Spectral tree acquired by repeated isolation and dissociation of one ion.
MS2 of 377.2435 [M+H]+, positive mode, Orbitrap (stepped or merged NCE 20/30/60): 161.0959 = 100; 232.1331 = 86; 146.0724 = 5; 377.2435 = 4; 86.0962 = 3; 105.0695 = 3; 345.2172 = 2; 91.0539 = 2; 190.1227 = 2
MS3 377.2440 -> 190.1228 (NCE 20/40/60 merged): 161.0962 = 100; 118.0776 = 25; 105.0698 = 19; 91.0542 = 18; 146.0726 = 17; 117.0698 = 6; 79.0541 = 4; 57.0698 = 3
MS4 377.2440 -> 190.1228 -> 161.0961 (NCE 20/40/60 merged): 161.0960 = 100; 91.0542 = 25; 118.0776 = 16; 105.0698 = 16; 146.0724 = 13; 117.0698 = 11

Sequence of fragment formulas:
C21H33N2O4+ -(C9H17NO3)-> C12H16NO+ -(CH3N)-> C11H13O+
Q: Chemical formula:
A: C21H32N2O4
Q: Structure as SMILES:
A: c1cc(C(=O)NCCC(=O)NC(CC(C)C)C(=O)OC)ccc1C(C)(C)C
